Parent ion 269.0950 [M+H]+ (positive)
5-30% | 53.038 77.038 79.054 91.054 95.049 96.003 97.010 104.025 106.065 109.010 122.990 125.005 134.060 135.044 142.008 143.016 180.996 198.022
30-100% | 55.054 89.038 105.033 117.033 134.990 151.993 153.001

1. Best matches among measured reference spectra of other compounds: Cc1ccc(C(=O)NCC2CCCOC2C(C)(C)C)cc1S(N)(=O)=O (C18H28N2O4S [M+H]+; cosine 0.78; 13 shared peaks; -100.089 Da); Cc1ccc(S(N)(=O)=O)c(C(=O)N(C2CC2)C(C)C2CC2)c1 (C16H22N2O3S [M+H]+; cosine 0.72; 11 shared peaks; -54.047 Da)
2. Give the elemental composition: C12H16N2O3S
3. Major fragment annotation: 151.993 C7H4O2S+, 134.990 C7H3OS+, 117.033 C8H5O+, 89.038 C7H5+, 55.054 C4H7+
4. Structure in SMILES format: Cc1ccc(S(N)(=O)=O)c(C(=O)NCC2CC2)c1
5. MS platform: Orbitrap ID-X
6. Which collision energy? 60% (normalized)
